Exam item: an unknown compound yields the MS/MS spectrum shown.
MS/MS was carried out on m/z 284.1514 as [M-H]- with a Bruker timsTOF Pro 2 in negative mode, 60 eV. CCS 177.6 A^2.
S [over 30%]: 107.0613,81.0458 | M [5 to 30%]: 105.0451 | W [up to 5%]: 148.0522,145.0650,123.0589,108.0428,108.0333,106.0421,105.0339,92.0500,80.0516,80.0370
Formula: C15H19N5O
Smiles: Cc1ccnc(N2CCN(C(=O)c3c[nH]c(C)n3)CC2)c1
Name: 1-(2-methyl-1H-imidazole-4-carbonyl)-4-(4-methylpyridin-2-yl)piperazine
